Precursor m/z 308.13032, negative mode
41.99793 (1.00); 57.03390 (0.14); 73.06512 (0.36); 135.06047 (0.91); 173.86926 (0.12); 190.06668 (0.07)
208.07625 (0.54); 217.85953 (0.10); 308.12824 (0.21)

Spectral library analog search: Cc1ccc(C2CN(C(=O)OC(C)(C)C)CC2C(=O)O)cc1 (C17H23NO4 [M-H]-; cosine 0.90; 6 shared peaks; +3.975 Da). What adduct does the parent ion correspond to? [M-H]-. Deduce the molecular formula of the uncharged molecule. C16H20FNO4. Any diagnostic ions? 41.99793 = cyanate. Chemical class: Phenylpyrrolidines. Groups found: carboxylic acid; carbamate; benzene ring; pyrrolidine; aryl fluoride. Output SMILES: c1ccc(F)cc1C1CN(C(=O)OC(C)(C)C)CC1C(=O)O. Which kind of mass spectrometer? Orbitrap ID-X. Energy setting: 30% (normalized).
